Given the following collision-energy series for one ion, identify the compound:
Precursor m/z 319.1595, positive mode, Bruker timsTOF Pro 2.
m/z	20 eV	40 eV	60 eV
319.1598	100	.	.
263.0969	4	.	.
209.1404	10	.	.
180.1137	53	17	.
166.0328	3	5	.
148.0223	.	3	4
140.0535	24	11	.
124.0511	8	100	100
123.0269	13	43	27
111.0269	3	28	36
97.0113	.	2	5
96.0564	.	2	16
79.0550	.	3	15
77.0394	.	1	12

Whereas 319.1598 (C16H23N4OS+) is the most intense fragment under gentle conditions, 124.0511 (C5H6N3O+) prevails under harsh ones.
1. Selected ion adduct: [M+H]+
2. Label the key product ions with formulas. 180.1137 C9H14N3O+, 140.0535 C7H10NS+, 124.0511 C5H6N3O+, 123.0269 C7H7S+, 111.0269 C6H7S+, 96.0564 C4H6N3+
3. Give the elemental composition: C16H22N4OS
4. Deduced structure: CCC(C)n1nc(NC(=O)N2CCc3sccc3C2)cc1C
5. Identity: N-[1-(butan-2-yl)-5-methyl-1H-pyrazol-3-yl]-4H,5H,6H,7H-thieno[3,2-c]pyridine-5-carboxamide
